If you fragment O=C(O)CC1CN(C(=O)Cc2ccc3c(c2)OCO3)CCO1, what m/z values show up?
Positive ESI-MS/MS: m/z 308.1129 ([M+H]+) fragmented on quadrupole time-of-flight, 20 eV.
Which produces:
mass  norm. int.
86.0605  0.05
128.0715  0.95
135.0449  0.89
146.0820  1.00
248.0940  0.05
308.1130  0.97
CCS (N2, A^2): 169.9
